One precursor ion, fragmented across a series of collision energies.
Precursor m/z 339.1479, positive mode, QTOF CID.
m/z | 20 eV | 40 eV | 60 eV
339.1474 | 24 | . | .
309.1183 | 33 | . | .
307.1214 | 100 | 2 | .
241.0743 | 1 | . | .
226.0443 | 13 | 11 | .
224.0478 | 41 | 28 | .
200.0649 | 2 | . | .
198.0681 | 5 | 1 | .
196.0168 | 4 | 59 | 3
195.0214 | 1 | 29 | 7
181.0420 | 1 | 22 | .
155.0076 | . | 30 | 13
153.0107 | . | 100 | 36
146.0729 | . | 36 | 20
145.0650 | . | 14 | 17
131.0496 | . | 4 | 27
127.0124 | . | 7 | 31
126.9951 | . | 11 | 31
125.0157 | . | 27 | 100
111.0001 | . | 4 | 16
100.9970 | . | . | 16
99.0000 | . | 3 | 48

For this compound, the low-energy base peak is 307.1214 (C16H20ClN2O2+) and the high-energy base peak is 125.0157 (C7H6Cl+).
How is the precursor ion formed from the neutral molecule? [M+H]+. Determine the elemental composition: C17H23ClN2O3. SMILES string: COC1(CNC(=O)N2CCC(Oc3ccccc3Cl)C2)CCC1.
